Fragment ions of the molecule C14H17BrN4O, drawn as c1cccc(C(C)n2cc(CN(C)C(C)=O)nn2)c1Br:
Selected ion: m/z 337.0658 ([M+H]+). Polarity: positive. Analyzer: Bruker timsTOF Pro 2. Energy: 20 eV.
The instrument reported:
155.093 100 C6H11N4O+
113.083 77 C4H9N4+
182.981 30 C8H8Br+
337.067 8 C14H18BrN4O+
295.056 3 C12H16BrN4+
236.008 3
104.062 2 C8H8+
